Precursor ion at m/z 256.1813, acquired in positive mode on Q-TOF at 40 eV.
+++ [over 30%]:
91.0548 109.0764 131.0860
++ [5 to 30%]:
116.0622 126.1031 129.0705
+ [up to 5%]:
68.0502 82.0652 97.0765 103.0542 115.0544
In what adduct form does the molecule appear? [M+H]+. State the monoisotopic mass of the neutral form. 255.1735. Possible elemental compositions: C16H21N3 (+1.9 ppm), C13H22FN3O (-2.6 ppm), C6H19F2N9 (+3.4 ppm), C10H23F2N3O2 (-7.1 ppm); 5 CHNOPSFCl formulas within 10 ppm. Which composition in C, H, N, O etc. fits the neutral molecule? C16H21N3. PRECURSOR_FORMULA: C16H22N3+. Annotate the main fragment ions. 131.0860 C10H11+; 109.0764 C6H9N2+; 91.0548 C7H7+. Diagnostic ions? 91.0548 = benzyl/tropylium. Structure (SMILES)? Cc1n[nH]c(C)c1CNC1CCCc2ccccc21.
